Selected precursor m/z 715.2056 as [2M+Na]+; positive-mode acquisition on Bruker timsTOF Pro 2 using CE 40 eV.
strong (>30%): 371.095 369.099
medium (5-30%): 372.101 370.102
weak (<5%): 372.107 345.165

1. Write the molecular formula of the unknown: C18H19ClN2O3
